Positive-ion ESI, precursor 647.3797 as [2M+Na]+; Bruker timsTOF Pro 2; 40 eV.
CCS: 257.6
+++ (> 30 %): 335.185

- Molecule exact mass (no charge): 312.1950
- Which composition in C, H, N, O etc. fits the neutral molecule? C18H24N4O
- Fragment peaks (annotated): 335.185 C18H24N4NaO+
